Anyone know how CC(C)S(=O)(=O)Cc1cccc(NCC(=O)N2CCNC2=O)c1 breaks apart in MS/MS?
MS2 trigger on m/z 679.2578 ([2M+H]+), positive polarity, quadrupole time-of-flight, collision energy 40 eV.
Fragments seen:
[
	87.056   4% "C3H7N2O+"
	120.082   5% "C8H10N+"
	127.051   26% "C5H7N2O2+"
	226.091   79% "C11H16NO2S+"
	228.084   4%
	232.109   100% "C12H14N3O2+"
]
Collision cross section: 248.5
